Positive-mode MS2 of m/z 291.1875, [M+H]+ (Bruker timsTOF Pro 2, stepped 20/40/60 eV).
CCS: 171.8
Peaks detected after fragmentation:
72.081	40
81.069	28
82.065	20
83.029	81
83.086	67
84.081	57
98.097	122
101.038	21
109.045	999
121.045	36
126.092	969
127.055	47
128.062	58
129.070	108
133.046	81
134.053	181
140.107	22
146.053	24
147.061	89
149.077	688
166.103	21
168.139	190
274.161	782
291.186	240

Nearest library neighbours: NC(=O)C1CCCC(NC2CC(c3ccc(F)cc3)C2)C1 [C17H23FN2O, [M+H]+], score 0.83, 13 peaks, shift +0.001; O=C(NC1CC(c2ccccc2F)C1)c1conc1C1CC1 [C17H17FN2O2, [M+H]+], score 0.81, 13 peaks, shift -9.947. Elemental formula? C17H23FN2O. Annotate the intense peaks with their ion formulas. 274.161 C17H21FNO+, 168.139 C10H18NO+, 149.077 C10H10F+, 134.053 C9H7F+, 129.070 C10H9+, 126.092 C7H12NO+, 109.045 C7H6F+, 98.097 C6H12N+. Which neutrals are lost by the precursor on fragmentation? H3N (ammonia) to 274.161. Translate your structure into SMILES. CC1(C)NC(=O)CCC1NC1CC(c2cccc(F)c2)C1.
